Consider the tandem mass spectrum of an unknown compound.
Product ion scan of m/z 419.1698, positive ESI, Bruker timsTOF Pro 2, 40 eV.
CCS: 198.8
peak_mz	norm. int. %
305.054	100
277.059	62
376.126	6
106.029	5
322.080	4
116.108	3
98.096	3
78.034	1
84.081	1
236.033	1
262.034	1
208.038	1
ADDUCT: [M+H]+
FORMULA: C21H21F3N4O2
SMILES: Cc1noc2nc(-c3cccc(C(F)(F)F)c3)cc(C(=O)N3CC(CN(C)C)C3)c12
